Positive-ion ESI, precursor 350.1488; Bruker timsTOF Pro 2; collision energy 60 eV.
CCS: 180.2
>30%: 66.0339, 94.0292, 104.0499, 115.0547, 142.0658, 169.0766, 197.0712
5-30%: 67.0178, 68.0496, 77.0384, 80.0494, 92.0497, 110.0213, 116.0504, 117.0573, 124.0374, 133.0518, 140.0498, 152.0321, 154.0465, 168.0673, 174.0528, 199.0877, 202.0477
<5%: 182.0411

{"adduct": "[M+H]+", "formula": "C18H18F3N3O", "smiles": "Cc1nc(-c2ccccc2)ncc1C(=O)N(CC(F)(F)F)C1CCC1"}
